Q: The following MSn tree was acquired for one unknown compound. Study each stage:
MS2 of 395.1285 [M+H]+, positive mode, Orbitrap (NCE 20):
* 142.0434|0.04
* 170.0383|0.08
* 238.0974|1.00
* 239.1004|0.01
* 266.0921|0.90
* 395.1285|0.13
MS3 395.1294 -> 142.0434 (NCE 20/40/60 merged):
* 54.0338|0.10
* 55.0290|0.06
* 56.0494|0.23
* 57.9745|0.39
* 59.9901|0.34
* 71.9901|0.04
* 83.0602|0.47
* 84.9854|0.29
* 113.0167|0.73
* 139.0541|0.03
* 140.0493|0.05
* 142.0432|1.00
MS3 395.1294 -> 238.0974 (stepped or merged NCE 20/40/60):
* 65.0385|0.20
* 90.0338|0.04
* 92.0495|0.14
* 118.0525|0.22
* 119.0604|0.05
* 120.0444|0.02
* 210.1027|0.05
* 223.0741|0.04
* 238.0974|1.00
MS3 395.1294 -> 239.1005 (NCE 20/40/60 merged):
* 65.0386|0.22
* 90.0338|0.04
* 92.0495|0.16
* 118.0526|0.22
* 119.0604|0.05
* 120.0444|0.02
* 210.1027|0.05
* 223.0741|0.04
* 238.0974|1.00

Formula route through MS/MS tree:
C19H19N6O2S+ -(C14H11N3O2)-> C5H8N3S+
C19H19N6O2S+ -(C5H7N3OS)-> C14H12N3O+
Q: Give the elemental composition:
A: C19H18N6O2S
Q: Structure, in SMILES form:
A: CCc1nnc(NC(=O)COc2ccc(C)cc2-n2nc3ccccc3n2)s1
Q: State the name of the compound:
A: 2-[2-(2H-1,2,3-benzotriazol-2-yl)-4-methylphenoxy]-N-(5-ethyl-1,3,4-thiadiazol-2-yl)acetamide
